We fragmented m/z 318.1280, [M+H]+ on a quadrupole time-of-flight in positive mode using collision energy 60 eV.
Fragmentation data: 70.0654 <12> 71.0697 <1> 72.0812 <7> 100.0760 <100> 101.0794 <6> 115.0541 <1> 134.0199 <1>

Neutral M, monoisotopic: 317.1198
Which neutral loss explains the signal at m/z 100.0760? C11H10N2OS
Diagnostic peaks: 100.0760 = methylene-morpholinium
Formula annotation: C16H19N3O2S
Tentative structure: Cc1nc(NC(=O)CN2CCOCC2)sc1-c1ccccc1
